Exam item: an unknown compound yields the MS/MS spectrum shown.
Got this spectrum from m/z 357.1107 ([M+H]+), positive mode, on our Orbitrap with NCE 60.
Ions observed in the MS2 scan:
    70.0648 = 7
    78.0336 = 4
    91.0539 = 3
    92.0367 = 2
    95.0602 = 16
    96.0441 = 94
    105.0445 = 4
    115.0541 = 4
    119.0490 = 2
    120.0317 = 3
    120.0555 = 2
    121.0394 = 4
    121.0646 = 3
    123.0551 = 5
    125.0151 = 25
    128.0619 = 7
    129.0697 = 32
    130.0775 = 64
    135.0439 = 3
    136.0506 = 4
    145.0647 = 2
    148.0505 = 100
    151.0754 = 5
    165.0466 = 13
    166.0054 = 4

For [M+H]+ the neutral molecule weighs 357.1107 - 1.0073 = 356.1034.
The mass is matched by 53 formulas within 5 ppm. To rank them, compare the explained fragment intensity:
C18H17ClN4O2 -1.6 ppm, 100%
C12H17F4N4O2P +2.5 ppm, 100%
C11H14ClFN10O +2.7 ppm, 99%
C17H17N4O3P -1.1 ppm, 97%
Tie-break: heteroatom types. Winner C18H17ClN4O2 (-1.6 ppm, RDBE 12); runner-up C12H17F4N4O2P needs more element kinds.
Fragment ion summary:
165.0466 C10H10Cl+, loss of C8H8N4O2
148.0505 C7H6N3O+, loss of C11H12ClNO
130.0775 C10H10+, loss of C8H8ClN4O2
129.0697 C10H9+, loss of C8H9ClN4O2
128.0619 C10H8+, loss of C8H10ClN4O2
125.0151 C7H6Cl+, loss of C11H12N4O2; chlorobenzyl
96.0441 C5H6NO+, loss of C13H12ClN3O
Each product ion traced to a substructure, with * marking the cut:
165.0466 *CCCC(*)c1ccccc1Cl
148.0505 *Cn1nc2ccccn2c1=O
125.0151 *C(*)c1ccccc1Cl
96.0441 *C(=O)N1CCCC1*
All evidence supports C18H17ClN4O2 with the connectivity O=C(Cn1nc2ccccn2c1=O)N1CCCC1c1ccccc1Cl.
